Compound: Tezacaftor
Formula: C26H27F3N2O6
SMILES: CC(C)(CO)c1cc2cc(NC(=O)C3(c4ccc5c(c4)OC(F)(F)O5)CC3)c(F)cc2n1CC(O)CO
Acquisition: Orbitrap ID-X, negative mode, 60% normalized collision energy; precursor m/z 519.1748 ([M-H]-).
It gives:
395.120 999
131.049 840
217.077 729
59.013 428 C2H3O2-
393.104 313
394.113 231
198.078 223
300.123 150
103.054 145
329.129 133
301.135 127
